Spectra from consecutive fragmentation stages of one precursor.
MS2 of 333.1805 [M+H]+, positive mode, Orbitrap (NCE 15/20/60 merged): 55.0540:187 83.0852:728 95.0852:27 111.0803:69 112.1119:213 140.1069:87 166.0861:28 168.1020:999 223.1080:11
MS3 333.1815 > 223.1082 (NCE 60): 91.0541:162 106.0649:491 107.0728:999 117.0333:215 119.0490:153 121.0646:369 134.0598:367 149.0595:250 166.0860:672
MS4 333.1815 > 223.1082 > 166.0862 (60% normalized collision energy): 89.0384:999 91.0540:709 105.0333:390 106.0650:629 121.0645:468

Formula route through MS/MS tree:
C18H25N2O4+ -(C7H10O)-> C11H15N2O3+ -(C2H3NO)-> C9H12NO2+
1. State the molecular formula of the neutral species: C18H24N2O4
2. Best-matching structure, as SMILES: COC(=O)c1ccc(NC(=O)CNC(=O)C2CCCCC2)c(C)c1
3. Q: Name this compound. Methyl 4-(2-(cyclohexanecarboxamido)acetamido)-3-methylbenzoate
